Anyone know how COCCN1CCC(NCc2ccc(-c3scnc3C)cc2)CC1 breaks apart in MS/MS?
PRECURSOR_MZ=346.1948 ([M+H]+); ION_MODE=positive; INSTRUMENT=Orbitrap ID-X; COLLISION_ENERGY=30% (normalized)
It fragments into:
59.0491	0.024 C3H7O+
84.0807	0.029 C5H10N+
88.0756	0.054 C4H10NO+
110.0964	0.047 C7H12N+
114.0913	0.021 C6H12NO+
142.1226	1.000 C8H16NO+
188.0529	0.884 C11H10NS+
346.1946	0.071 C19H28N3OS+
